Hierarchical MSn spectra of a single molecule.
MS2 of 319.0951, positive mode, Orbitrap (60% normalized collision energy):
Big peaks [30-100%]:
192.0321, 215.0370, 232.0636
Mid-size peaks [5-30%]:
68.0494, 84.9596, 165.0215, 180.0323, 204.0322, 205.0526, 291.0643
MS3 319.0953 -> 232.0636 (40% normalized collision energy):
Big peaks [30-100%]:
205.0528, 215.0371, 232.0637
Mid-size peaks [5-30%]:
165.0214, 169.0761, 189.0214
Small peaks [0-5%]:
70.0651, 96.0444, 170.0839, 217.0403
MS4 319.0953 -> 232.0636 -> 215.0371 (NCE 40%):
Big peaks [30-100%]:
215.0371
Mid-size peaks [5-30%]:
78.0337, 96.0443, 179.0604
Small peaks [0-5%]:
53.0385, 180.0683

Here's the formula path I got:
C15H16ClN4O2+ -(C3H5NO2)-> C12H11ClN3+ -(H3N)-> C12H8ClN2+
1. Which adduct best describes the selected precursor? [M+H]+
2. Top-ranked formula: C15H15ClN4O2
3. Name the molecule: 3-[1-(6-Chloroquinazolin-4-yl)pyrrolidin-3-yl]-1,3-oxazolidin-2-one
4. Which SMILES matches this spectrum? O=C1OCCN1C1CCN(c2ncnc3ccc(Cl)cc23)C1
